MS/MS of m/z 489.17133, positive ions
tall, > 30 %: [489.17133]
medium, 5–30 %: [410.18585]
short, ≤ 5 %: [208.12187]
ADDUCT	[M+H]+
FORMULA	C22H25FN6O4S
FRAGMENTS	410.18585 C21H23FN6O2+
SMILES	COc1cc(N2CCOCC2)ccc1Nc1ncc(F)c(Nc2ccccc2NS(C)(=O)=O)n1
INSTRUMENT	Orbitrap ID-X
COLLISION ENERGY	NCE 20
